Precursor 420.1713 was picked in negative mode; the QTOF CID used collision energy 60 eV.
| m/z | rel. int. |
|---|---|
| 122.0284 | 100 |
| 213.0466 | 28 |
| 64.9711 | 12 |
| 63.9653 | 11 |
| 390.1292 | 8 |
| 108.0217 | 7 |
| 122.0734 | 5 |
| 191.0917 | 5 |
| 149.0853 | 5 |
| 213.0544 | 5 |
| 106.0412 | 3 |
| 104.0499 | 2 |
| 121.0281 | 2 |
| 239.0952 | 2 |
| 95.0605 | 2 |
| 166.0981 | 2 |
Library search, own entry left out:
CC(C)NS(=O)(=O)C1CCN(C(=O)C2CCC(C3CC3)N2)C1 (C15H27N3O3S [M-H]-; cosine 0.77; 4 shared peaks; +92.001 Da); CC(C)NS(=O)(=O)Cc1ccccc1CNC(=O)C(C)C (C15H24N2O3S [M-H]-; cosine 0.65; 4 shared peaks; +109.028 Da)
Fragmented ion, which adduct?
[M-H]-
Predicted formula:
C19H27N5O4S
What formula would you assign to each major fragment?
122.0734 C6H8N3-; 122.0284 C3H8NO2S-; 106.0412 C5H4N3-; 64.9711 HO2S-
SMILES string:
COc1ccc(C(=O)NC(C)c2nnc3n2CCCC3)cc1S(=O)(=O)NC(C)C
